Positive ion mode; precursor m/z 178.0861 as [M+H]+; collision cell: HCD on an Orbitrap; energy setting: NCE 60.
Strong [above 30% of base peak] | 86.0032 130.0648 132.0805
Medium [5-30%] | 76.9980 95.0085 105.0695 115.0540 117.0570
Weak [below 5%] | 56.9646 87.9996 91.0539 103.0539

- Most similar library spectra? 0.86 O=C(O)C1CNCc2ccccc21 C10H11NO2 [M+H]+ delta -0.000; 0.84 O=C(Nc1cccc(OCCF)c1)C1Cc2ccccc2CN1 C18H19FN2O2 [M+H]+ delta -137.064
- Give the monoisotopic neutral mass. 177.0790
- Give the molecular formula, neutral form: C10H11NO2
- To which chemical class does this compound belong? Tetrahydroisoquinolines
- Putative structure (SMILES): O=C(O)C1Cc2ccccc2CN1
- Compound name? (1)-1,2,3,4-Tetrahydroisoquinoline-3-carboxylic acid
